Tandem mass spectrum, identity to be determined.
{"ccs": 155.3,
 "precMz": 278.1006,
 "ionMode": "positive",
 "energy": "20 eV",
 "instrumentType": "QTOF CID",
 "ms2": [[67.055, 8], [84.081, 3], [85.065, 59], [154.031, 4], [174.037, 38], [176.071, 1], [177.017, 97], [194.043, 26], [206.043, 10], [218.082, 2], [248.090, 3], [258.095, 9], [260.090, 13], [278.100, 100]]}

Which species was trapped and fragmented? [M+H]+. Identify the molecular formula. C12H14F3NO3. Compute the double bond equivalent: 5. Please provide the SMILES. Cc1cc(C(=O)NCC2CCCO2)c(C(F)(F)F)o1.
